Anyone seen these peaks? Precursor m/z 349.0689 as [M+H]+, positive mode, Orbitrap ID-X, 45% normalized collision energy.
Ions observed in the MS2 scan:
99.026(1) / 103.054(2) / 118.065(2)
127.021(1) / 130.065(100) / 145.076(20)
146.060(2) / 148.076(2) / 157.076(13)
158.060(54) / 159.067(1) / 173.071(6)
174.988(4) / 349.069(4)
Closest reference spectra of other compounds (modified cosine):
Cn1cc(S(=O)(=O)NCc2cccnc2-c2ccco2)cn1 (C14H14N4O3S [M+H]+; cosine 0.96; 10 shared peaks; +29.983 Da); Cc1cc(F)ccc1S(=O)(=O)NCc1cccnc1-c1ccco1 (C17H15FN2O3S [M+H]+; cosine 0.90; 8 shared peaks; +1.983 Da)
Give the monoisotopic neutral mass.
348.0602
Identify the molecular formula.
C16H16N2O3S2
Parent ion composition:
C16H17N2O3S2+
Fragment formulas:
173.071 C10H9N2O+; 158.060 C10H8NO+; 157.076 C10H9N2+; 145.076 C9H9N2+; 130.065 C9H8N+
Output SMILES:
CCc1ccc(S(=O)(=O)NCc2cccnc2-c2ccco2)s1
